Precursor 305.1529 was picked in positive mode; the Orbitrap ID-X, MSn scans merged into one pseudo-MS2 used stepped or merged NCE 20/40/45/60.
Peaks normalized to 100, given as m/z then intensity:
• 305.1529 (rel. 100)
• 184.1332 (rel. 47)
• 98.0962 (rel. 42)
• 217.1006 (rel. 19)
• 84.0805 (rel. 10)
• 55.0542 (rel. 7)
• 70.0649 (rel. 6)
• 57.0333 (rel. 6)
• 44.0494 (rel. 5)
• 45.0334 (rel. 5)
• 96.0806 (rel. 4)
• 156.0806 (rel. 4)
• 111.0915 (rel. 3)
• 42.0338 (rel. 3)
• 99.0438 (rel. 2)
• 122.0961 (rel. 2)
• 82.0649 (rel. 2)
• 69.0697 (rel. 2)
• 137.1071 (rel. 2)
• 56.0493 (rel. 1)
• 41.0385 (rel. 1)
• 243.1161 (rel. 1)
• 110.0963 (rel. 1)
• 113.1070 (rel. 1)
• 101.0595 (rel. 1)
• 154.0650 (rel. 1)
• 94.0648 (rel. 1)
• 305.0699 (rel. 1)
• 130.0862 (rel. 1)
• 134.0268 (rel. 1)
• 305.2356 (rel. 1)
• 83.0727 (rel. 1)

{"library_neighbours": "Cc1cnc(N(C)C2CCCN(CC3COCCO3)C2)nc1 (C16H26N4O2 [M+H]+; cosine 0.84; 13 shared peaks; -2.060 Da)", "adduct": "[M+H]+", "candidate_formulas": "C13H24N2O4S (-0.2 ppm), C16H20F4O (+2.0 ppm), C13H22ClFN4O (-3.3 ppm); 14 CHNOPSFCl formulas within 5 ppm", "formula": "C13H24N2O4S", "groups": "tertiary amine, sulfonamide, piperidine", "smiles": "O=S(=O)(NC1CCCN(CC2COCCO2)C1)C1CC1"}
